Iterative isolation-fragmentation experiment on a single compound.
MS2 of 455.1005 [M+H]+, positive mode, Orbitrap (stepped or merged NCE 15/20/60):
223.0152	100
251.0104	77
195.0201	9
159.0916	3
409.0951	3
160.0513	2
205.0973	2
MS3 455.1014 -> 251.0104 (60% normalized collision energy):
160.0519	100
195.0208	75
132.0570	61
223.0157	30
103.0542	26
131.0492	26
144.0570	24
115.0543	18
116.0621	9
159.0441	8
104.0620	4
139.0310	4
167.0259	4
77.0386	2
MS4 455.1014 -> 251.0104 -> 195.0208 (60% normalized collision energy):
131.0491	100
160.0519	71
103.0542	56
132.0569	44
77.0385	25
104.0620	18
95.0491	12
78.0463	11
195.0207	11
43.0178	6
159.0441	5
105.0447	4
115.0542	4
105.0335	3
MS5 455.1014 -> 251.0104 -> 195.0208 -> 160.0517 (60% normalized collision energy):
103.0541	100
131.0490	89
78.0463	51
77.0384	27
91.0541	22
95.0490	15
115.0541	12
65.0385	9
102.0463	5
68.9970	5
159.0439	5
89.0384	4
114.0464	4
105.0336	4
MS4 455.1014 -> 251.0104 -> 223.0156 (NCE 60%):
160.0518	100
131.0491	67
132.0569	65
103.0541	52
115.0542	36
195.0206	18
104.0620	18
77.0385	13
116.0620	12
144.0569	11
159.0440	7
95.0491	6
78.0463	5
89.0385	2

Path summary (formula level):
C23H20ClN2O6+ -(C11H12N2O2)-> C12H8ClO4+ -(C2O2)-> C10H8ClO2+ -(Cl)-> C10H8O2+
C23H20ClN2O6+ -(C11H12N2O2)-> C12H8ClO4+ -(CO)-> C11H8ClO3+
What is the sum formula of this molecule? C23H19ClN2O6. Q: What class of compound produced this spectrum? Organic acids and derivatives > Carboxylic acids and derivatives. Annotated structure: Cc1c(CC(=O)NC(Cc2c[nH]c3ccccc23)C(=O)O)c(=O)oc2cc(O)c(Cl)cc12.
